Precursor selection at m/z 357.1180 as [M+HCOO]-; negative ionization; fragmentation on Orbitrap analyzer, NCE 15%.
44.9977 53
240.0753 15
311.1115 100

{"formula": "C14H15F3N4O", "fragments": "311.1115 C14H14F3N4O-, 240.0753 C11H9F3N3-", "smiles": "CCNC(=O)CN(C)c1nc(C(F)(F)F)nc2ccccc12"}
